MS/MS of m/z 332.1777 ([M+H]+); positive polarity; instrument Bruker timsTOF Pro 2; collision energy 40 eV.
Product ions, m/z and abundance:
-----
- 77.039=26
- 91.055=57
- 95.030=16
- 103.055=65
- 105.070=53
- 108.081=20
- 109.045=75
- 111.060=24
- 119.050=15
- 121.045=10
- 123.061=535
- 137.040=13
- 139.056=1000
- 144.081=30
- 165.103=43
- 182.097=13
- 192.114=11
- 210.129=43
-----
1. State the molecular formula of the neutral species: C18H22FN3O2
2. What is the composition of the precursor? C18H23FN3O2+
3. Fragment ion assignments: 210.129 C12H17FNO+; 139.056 C8H8FO+; 123.061 C8H8F+; 109.045 C7H6F+; 105.070 C8H9+; 103.055 C8H7+; 91.055 C7H7+
4. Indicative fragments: 109.045 = fluorobenzyl; 91.055 = benzyl/tropylium; 77.039 = phenyl
5. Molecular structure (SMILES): Cc1nnc(C23CCCC2CN(Cc2cc(CO)ccc2F)C3)o1
